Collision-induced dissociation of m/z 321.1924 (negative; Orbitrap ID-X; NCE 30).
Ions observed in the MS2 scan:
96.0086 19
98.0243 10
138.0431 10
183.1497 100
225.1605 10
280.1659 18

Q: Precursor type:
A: [M-H]-
Q: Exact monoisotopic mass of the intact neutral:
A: 322.2005
Q: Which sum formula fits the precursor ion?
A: C16H25N4O3-
Q: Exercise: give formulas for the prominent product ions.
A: 280.1659 C14H22N3O3-; 183.1497 C10H19N2O-; 138.0431 C6H6N2O2-
Q: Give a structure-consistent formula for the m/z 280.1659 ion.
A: C14H22N3O3-
Q: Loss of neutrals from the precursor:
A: C2H3N (acetonitrile) to 280.1659
Q: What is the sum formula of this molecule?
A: C16H26N4O3
Q: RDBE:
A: 6
Q: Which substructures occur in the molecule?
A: amide; urea; piperidine
Q: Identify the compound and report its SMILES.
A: C(C)(C)C(=O)NCC1CCCN(C(=O)Nc2c(C)noc2C)C1
Q: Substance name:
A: N-(3,5-dimethyl-1,2-oxazol-4-yl)-3-[(2-methylpropanamido)methyl]piperidine-1-carboxamide
